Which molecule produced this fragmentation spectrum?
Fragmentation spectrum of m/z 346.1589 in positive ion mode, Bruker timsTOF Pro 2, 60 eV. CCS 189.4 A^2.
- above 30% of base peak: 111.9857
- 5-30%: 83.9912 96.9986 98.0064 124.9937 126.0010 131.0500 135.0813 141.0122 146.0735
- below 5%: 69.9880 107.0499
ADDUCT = [M+H]+
FORMULA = C18H23N3O2S
SMILES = Cc1ccc(OC2CCN(C(=O)c3csc(CN)n3)CC2)cc1C
NAME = 1-{4-[4-(3,4-dimethylphenoxy)piperidine-1-carbonyl]-1,3-thiazol-2-yl}methanamine
